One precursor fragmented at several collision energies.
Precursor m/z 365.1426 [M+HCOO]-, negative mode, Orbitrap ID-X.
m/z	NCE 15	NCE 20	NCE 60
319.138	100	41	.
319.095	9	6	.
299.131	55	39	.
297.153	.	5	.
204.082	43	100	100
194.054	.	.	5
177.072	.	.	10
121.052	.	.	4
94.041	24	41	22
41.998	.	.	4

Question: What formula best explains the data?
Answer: C16H18F2N4O
Question: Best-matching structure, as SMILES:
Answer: CC(NC(=O)C1(c2ccc(F)cc2F)CCCC1)c1ncn[nH]1
